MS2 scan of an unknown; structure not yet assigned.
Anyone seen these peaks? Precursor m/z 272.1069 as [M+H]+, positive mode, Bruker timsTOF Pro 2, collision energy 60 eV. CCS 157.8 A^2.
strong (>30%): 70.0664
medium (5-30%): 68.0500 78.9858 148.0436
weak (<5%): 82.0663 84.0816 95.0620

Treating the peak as [M+H]+ leaves a neutral of 272.1069 - 1.0073 = 271.0996 Da.
Searched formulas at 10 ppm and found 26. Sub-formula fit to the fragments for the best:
C11H17N3O3S +2.1 ppm, 100%
C8H18FN3O4S -2.1 ppm, 100%
C9H22NO4PS -4.0 ppm, 100%
C7H16F2N5O2P -5.0 ppm, 100%
Result: C11H17N3O3S (+2.1 ppm, RDBE 5). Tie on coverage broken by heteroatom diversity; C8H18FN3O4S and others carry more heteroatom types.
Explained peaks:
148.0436 C5H10NO2S+, loss of C6H8N2O
78.9858 CH3O2S+, loss of C10H15N3O
70.0664 C4H8N+, loss of C7H10N2O3S; pyrrolinium (proline/pyrrolidine immonium)
68.0500 C4H6N+, loss of C7H12N2O3S
Suggested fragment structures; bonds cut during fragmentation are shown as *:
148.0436 *C1CCCN1S(C)(=O)=O
78.9858 *S(C)(=O)=O
70.0664 *C1CCCN1*
68.0500 *C1CCCN1*
The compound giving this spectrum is 3-(1-methanesulfonylpyrrolidin-2-yl)-5-(2-methylcyclopropyl)-1,2,4-oxadiazole, C11H17N3O3S, SMILES CC1CC1c1nc(C2CCCN2S(C)(=O)=O)no1.
Configuration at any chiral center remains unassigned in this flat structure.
